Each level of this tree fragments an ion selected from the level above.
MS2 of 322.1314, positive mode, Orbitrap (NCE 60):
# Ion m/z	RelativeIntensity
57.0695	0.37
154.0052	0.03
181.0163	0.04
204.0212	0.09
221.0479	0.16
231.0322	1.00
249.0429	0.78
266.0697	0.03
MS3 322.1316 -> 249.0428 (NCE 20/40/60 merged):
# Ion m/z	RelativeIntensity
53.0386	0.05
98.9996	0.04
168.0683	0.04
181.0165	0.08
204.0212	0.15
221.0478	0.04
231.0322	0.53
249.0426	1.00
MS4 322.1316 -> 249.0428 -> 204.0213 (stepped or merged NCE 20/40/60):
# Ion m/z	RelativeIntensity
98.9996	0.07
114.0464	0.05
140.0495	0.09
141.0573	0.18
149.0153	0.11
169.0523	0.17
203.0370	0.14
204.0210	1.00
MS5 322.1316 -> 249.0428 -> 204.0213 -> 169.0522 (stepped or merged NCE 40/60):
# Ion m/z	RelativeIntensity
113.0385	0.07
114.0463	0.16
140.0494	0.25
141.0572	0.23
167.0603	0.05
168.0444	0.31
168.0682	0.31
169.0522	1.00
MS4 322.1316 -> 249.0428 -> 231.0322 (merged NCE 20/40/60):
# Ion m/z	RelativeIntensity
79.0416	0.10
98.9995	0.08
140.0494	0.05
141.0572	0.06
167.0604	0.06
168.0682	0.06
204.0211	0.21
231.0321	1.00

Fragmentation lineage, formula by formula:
C16H21ClN3O2+ -(C4H11N)-> C12H10ClN2O2+ -(CH3NO)-> C11H7ClNO+ -(Cl)-> C11H7NO+
C16H21ClN3O2+ -(C4H11N)-> C12H10ClN2O2+ -(H2O)-> C12H8ClN2O+
ADDUCT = [M+H]+
FORMULA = C16H20ClN3O2
SMILES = CC(C)(C)NC(=O)C1CCN(c2nc3ccc(Cl)cc3o2)C1
